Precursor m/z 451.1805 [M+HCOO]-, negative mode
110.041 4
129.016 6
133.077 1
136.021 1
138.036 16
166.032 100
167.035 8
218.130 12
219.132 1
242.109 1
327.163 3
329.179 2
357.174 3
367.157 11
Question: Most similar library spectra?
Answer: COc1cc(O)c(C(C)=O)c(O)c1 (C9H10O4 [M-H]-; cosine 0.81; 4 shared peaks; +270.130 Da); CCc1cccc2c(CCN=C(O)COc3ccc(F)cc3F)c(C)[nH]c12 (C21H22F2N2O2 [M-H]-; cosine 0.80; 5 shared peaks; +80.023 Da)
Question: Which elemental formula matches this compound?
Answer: C20H24F2N4O3
Question: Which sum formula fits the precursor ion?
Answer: C21H25F2N4O5-
Question: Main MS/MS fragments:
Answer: 367.157 C20H20FN4O2-; 327.163 C18H20FN4O-; 166.032 C8H5FNO2-; 138.036 C7H5FNO-; 129.016 C6H3F2O-
Question: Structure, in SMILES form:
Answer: CC(C)NC(=O)c1cnn2c1CC(CNC(=O)COc1ccc(F)cc1F)CC2
Question: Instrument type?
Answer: Bruker timsTOF Pro 2
Question: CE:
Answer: 40 eV
Question: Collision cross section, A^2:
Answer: 201.9
